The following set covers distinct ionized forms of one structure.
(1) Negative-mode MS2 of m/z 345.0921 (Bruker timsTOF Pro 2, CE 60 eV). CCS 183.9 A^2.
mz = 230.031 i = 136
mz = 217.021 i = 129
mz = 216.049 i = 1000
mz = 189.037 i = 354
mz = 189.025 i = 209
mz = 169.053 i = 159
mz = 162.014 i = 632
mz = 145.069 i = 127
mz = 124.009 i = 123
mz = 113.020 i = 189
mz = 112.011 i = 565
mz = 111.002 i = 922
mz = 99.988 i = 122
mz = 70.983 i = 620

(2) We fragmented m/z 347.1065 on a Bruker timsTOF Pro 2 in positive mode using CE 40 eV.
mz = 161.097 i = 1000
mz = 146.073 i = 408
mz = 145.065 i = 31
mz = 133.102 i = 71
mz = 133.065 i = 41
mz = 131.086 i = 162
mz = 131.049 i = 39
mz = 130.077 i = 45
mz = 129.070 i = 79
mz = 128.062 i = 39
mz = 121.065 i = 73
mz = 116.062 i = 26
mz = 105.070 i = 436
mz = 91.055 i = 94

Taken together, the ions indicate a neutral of 346.0994 from 345.0921 as [M-H]-; 346.0992 from 347.1065 as [M+H]+.
Suggest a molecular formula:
C17H18N2O4S
Give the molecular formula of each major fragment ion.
from the [M-H]- precursor, 113.020 C4H5N2S-, 112.011 C4H4N2S-, 111.002 C4H3N2S-, 99.988 C3H2NOS-
Resolved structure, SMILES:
COc1cc(C2(C(=O)NCc3nc(C(=O)O)cs3)CC2)ccc1C
